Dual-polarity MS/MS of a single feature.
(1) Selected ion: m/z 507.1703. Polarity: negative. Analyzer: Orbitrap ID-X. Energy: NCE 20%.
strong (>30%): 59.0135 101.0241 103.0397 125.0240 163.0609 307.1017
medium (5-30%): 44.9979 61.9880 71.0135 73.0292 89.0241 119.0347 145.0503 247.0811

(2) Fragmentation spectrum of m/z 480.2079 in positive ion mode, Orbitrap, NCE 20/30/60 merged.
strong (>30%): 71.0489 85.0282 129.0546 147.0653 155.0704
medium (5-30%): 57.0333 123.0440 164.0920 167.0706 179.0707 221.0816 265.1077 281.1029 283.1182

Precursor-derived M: 462.1721 from 507.1703 as [M+HCOO]-, 462.1741 from 480.2079 as [M+NH4]+.
{"formula": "C20H30O12", "fragments": "from the [M+HCOO]- precursor, 307.1017 C12H19O9-; 163.0609 C6H11O5-; 125.0240 C6H5O3-; 103.0397 C4H7O3-; 101.0241 C4H5O3-", "smiles": "COc1ccc(OC2OC(COC3OC(C)C(O)C(O)C3O)C(O)C(O)C2O)cc1OC"}
